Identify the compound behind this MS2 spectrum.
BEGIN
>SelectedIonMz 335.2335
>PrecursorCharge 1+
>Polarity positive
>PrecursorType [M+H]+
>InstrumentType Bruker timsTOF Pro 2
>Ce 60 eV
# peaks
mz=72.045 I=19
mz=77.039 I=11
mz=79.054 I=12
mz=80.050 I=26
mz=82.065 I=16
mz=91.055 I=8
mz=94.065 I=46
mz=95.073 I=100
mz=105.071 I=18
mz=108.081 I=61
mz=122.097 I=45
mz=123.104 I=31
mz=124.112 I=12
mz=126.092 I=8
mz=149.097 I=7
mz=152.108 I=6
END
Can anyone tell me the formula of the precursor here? C19H31N2O3+
Major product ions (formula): 123.104 C8H13N+; 122.097 C8H12N+; 108.081 C7H10N+; 105.071 C8H9+; 95.073 C6H9N+; 94.065 C6H8N+; 80.050 C5H6N+; 72.045 C3H6NO+
Suggest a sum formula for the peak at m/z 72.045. C3H6NO+
Any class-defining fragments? 77.039 = phenyl
What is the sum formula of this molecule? C19H30N2O3
Structure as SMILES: Cc1ccc(C)c(OCCN2CCCC(O)(CC(=O)N(C)C)C2)c1
